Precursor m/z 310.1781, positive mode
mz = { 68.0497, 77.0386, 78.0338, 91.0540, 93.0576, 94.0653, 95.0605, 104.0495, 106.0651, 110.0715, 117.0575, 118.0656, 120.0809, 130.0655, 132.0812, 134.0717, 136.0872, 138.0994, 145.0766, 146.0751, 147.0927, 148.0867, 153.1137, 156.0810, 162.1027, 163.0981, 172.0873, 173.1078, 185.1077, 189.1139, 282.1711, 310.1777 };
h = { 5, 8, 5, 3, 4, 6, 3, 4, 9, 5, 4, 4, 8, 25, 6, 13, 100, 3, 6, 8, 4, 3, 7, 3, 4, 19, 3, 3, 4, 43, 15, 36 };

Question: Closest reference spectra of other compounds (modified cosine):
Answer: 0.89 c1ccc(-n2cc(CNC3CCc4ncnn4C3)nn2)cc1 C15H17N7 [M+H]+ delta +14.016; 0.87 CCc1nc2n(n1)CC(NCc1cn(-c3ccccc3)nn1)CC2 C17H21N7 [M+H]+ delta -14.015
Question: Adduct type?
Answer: [M+H]+
Question: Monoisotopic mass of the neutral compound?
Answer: 309.1702
Question: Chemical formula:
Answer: C16H19N7
Question: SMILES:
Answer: Cc1nc2n(n1)CC(NCc1cn(-c3ccccc3)nn1)CC2
Question: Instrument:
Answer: Bruker timsTOF Pro 2
Question: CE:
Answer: 20/40/60 eV combined
Question: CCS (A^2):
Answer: 168.7
